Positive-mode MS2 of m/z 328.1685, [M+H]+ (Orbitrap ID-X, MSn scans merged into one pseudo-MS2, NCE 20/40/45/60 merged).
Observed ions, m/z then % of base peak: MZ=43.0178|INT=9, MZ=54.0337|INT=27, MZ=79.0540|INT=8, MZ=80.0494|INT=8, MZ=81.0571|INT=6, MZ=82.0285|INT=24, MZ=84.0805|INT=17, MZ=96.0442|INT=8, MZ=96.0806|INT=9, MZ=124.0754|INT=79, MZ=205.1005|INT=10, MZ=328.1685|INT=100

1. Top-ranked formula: C15H25N3O3S
2. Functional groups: tertiary amine, sulfonamide, piperidine
3. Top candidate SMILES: CC(C)c1ocnc1CN1CCCC(NS(=O)(=O)C2CC2)C1
